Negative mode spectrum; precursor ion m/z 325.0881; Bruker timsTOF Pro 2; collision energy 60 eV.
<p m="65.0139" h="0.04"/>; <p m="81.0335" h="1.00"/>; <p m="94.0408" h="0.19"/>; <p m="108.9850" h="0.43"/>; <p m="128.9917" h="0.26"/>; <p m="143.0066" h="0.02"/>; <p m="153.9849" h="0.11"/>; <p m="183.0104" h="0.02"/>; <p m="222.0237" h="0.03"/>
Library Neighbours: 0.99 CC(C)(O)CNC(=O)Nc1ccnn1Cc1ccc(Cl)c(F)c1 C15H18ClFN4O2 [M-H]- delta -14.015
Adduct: [M-H]-
Candidate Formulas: C15H20ClN2O2P (+0.9 ppm), C14H16ClFN4O2 (+2.4 ppm), C20H11FN4 (-4.3 ppm), C8H17F3N2O8 (+5.1 ppm), C19H16ClFN2 (-9.9 ppm); 74 CHNOPSFCl formulas within 10 ppm
Formula: C14H16ClFN4O2
Precursor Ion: C14H15ClFN4O2-
Fragments: 128.9917 C6H3ClF-; 108.9850 C6H2Cl-; 94.0408 C4H4N3-
Groups: alcohol, urea, benzene ring, pyrazole, aryl fluoride, aryl chloride
Smiles: CC(CO)NC(=O)Nc1ccnn1Cc1ccc(Cl)c(F)c1
